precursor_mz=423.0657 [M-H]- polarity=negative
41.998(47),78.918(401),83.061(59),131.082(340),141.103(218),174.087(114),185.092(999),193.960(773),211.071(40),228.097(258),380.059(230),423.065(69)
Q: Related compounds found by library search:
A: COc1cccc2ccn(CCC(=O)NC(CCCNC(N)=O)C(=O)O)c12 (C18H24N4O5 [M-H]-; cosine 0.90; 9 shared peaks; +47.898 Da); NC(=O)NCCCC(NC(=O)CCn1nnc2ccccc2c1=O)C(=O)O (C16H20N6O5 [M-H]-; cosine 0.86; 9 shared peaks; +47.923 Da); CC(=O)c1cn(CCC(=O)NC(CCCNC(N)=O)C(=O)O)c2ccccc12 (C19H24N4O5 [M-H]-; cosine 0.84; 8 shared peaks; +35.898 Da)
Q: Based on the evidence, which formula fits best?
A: C17H21BrN4O4
Q: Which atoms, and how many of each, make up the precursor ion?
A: C17H20BrN4O4-
Q: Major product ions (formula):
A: 380.059 C16H19BrN3O3-, 228.097 C9H14N3O4-, 193.960 C8H5BrN-, 185.092 C8H13N2O3-, 174.087 C6H12N3O3-, 141.103 C7H13N2O-, 131.082 C5H11N2O2-, 78.918 Br-
Q: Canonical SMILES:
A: NC(=O)NCCCC(NC(=O)CCn1ccc2c(Br)cccc21)C(=O)O
Q: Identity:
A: EiM08-12025
Q: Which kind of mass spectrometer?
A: Orbitrap ID-X
Q: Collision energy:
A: merged NCE 20/30/60
